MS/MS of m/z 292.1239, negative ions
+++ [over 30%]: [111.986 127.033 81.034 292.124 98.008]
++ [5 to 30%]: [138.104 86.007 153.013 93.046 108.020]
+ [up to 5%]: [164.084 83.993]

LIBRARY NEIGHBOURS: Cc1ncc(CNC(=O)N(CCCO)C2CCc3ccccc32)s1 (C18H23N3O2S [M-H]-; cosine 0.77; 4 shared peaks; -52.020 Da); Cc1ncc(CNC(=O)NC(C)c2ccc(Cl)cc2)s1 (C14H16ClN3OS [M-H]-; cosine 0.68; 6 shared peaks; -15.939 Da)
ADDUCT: [M-H]-
CANDIDATE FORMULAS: C13H19N5OS (+0.5 ppm), C11H21FN3O3P (+2.5 ppm), C8H14F3N9 (-4.3 ppm), C12H23NO5S (+5.1 ppm), C10H17F6N3 (-5.1 ppm); 21 CHNOPSFCl formulas within 10 ppm
FORMULA: C13H19N5OS
FRAGMENTS: 138.104 C7H12N3-, 127.033 C5H7N2S-, 98.008 C4H4NS-
SMILES: Cc1ncc(CNC(=O)Nc2cnn(C(C)(C)C)c2)s1
INSTRUMENT: Bruker timsTOF Pro 2
COLLISION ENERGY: stepped 20/40/60 eV
CCS: 177.7
